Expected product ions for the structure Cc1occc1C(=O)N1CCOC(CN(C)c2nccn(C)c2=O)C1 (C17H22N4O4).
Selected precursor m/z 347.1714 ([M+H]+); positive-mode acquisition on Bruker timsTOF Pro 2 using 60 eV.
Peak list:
80.0495 5 C5H6N+
109.0287 100 C6H5O2+
111.0557 6 C5H7N2O+
152.0817 6 C7H10N3O+
178.0978 2 C9H12N3O+
Collision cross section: 178.2
